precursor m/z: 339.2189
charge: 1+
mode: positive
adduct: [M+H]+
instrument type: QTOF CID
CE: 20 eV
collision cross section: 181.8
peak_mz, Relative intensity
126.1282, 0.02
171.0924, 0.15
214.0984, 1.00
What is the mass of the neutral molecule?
338.2107
Neutral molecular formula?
C20H26N4O
What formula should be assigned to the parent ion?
C20H27N4O+
MS2 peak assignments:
214.0984 C12H12N3O+; 171.0924 C11H11N2+
What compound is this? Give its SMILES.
CC(C1CC1)N(C(=O)NC(c1ccccc1)c1nccn1C)C1CC1
